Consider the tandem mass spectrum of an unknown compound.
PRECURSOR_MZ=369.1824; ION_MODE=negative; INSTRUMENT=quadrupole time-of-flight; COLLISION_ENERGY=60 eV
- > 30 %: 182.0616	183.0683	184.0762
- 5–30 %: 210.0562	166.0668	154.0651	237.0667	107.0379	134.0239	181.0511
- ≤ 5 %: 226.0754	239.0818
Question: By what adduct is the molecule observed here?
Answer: [M-H]-
Question: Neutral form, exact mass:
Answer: 370.1893
Question: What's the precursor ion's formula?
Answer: C21H25N2O4-
Question: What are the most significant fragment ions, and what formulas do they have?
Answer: 210.0562 C13H8NO2-, 184.0762 C12H10NO-, 182.0616 C12H8NO-
Question: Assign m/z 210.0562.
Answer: C13H8NO2-
Question: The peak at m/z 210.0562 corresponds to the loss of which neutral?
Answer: C8H17NO2
Question: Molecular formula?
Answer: C21H26N2O4
Question: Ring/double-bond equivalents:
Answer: 10
Question: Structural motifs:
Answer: amide, alcohol, methoxy, aniline nitrogen, benzene ring
Question: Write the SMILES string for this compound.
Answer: COc1ccccc1Nc1ccccc1C(=O)NCC1(CCO)CCOC1
Question: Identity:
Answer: N-{[3-(2-hydroxyethyl)oxolan-3-yl]methyl}-2-[(2-methoxyphenyl)amino]benzamide
